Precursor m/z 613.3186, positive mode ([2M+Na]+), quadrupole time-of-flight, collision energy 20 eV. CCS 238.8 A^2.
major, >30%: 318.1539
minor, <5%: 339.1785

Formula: C13H21N5O3
